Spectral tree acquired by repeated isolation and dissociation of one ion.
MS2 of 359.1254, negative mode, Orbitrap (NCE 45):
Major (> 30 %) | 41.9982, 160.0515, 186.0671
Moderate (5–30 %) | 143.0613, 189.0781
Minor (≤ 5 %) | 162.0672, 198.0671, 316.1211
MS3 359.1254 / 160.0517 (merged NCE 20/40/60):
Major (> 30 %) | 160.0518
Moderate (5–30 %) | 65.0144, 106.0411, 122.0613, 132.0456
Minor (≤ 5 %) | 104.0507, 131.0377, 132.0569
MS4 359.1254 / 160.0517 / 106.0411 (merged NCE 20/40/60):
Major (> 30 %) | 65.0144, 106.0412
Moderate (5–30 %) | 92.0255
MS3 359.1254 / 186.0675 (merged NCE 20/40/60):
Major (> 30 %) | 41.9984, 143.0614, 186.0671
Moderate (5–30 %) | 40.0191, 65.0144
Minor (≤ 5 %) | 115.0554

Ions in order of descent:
C19H15N6O2-, minus C11H9N3O gives C8H6N3O-, minus C3H2O gives C5H4N3-
C19H15N6O2-, minus C9H7N3O gives C10H8N3O-
adduct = [M-H]-
formula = C19H16N6O2
smiles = C1c2c(nc3cc[nH]n3c2=O)CCN1C(=O)c1cc(-c2ccccc2)n[nH]1
